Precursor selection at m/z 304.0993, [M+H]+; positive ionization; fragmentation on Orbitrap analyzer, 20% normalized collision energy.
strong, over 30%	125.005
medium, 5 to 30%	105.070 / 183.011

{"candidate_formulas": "C9H20ClFN3O3P (+1.8 ppm), C9H14FN7O2S (+2.1 ppm), C16H17NO3S (-2.9 ppm), C16H14FNO4 (+4.4 ppm); 24 CHNOPSFCl formulas within 5 ppm", "formula": "C16H17NO3S", "smiles": "Cc1cccc(CNC(=O)COC(=O)c2ccc(C)s2)c1"}
